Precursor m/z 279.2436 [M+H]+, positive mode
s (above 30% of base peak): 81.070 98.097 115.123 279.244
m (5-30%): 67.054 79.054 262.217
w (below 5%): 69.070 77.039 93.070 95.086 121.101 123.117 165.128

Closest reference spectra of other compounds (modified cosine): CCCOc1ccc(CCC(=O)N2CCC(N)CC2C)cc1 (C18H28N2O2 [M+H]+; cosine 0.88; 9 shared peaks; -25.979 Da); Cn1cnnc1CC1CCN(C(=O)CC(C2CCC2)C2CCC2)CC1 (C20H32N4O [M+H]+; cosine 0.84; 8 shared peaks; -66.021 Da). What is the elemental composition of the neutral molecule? C17H30N2O. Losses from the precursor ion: H3N (ammonia) to 262.217. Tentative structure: CC1CCN(C(=O)CC(C2CCC2)C2CCC2)CC1N. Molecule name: rac-1-[(3R,4R)-3-amino-4-methylpiperidin-1-yl]-3,3-dicyclobutylpropan-1-one. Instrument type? Bruker timsTOF Pro 2. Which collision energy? stepped 20/40/60 eV. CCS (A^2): 175.0.
